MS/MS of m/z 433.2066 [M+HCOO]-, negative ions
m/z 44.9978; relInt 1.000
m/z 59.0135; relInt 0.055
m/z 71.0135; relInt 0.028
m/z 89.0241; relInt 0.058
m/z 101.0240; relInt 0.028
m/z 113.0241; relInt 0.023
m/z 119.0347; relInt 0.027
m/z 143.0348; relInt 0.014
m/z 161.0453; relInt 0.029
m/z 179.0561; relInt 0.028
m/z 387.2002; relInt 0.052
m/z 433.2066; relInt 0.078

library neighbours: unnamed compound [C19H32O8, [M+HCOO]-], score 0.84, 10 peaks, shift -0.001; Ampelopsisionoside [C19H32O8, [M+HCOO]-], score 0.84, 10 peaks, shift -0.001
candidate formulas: C13H33N4O7P (-0.7 ppm), C14H33ClN4O6 (-1.2 ppm), C13H33FN6O2S2 (-1.7 ppm), C19H32O8 (-3.4 ppm), C16H32F3N2O3P (-4.8 ppm); 32 CHNOPSFCl formulas within 5 ppm
formula: C19H32O8
class: Lipids and lipid-like molecules / Prenol lipids
np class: Terpenoids; Apocarotenoids
smiles: CC(=O)C=CC1(O)C(C)CC(OC2OC(CO)C(O)C(O)C2O)CC1(C)C
instrument: Orbitrap ID-X
collision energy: merged NCE 20/30/60
